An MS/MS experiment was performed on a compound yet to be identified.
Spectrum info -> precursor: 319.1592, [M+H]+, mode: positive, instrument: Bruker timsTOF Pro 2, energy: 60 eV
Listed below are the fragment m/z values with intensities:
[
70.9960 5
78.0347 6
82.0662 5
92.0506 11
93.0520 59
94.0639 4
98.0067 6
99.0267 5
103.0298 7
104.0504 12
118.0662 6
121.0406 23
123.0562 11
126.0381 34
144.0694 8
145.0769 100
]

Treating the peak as [M+H]+ leaves a neutral of 319.1592 - 1.0073 = 318.1519 Da.
formula_candidates=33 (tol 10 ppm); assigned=C16H22N4OS; error=+1.5 ppm; rdbe=8
Given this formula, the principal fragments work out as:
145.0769 C9H9N2+, loss of C7H14N2OS
144.0694 C9H8N2+, loss of C7H15N2OS
126.0381 C6H8NS+, loss of C10H15N3O
123.0562 C6H7N2O+, loss of C10H16N2S
121.0406 C6H5N2O+, loss of C10H18N2S
104.0504 C7H6N+, loss of C9H17N3OS
103.0298 C6H3N2+, loss of C10H20N2OS
Cleavage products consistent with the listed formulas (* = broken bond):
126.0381 *Cc1cnc(CC)s1
123.0562 *Nc1ncccc1C(*)=O
121.0406 *Nc1ncccc1C(*)=O
This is N-[(2-ethyl-1,3-thiazol-5-yl)methyl]-N-methyl-2-[(propan-2-yl)amino]pyridine-3-carboxamide (C16H22N4OS): CCc1ncc(CN(C)C(=O)c2cccnc2NC(C)C)s1
